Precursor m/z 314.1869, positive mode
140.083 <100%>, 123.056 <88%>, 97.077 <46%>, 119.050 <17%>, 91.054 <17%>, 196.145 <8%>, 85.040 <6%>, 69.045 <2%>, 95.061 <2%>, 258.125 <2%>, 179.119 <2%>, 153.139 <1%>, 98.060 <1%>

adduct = [M+H]+
formula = C18H23N3O2
diagnostic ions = 91.054 = benzyl/tropylium
smiles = CCc1c(C(=O)NC2COc3ccccc32)cnn1CC(C)C
instrument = Bruker timsTOF Pro 2
collision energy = 40 eV
ccs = 183.9
